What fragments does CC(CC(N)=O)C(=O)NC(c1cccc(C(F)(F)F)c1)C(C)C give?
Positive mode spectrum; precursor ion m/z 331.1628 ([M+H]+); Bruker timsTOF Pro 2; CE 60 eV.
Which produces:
Tall: 159.042
Medium: 109.046,139.037,133.045
Short: 119.029,153.052,114.055,86.062
